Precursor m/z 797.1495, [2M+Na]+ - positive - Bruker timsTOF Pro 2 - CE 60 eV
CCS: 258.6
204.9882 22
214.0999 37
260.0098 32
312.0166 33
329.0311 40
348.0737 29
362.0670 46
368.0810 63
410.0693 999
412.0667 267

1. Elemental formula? C16H16ClF2N3O4
2. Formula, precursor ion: C32H32Cl2F4N6NaO8+
3. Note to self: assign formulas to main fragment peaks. 368.0810 C16H16ClFN3O4+
4. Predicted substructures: amide, methoxy, benzene ring, pyrrolidine, aryl chloride
5. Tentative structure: COC1CC(c2nc(C)no2)N(C(=O)c2cc(Cl)ccc2OC(F)F)C1
